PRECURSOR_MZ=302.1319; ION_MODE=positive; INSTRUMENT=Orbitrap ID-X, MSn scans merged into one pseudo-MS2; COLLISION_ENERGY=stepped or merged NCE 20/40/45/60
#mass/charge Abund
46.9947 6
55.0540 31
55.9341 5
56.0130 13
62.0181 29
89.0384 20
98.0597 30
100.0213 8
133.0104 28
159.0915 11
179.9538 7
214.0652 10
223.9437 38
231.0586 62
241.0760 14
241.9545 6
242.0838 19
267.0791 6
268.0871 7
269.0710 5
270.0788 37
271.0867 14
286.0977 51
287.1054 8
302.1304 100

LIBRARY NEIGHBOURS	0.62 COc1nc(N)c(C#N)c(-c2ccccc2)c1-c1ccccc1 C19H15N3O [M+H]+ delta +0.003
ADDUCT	[M+H]+
NEUTRAL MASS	301.1249
FORMULA	C16H19N3OS
PRECURSOR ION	C16H20N3OS+
FRAGMENTS	231.0586 C12H11N2OS+, 98.0597 C5H8NO+, 56.0130 C2H2NO+, 55.0540 C4H7+
RDBE	9
GROUPS	amide, benzene ring, pyrrolidine, thiazole
SMILES	CN(C)c1nc(-c2ccccc2)c(C(=O)N2CCCC2)s1
